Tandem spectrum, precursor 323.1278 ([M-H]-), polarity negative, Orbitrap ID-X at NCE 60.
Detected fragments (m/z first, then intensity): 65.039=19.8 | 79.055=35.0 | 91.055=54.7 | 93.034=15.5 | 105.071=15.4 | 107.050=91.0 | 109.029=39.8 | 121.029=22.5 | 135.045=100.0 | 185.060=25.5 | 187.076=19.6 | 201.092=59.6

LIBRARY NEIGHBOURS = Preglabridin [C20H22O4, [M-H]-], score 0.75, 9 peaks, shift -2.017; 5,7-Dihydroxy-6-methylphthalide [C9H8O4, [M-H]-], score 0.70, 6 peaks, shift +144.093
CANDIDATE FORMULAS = C15H21ClN4O2 (-0.7 ppm), C12H24N2O6S (-1.3 ppm), C13H17FN6O3 (+1.4 ppm), C20H20O4 (-3.3 ppm), C8H18ClFN10O (+4.1 ppm); 27 CHNOPSFCl formulas within 5 ppm
FORMULA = C20H20O4
FRAGMENTS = 201.092 C13H13O2-, 135.045 C8H7O2-, 107.050 C7H7O-
NP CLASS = Shikimates and Phenylpropanoids / Isoflavonoids
NAME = Glabridin
SMILES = CC1(C)C=Cc2c(ccc3c2OCC(c2ccc(O)cc2O)C3)O1
MAIN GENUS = Glycyrrhiza
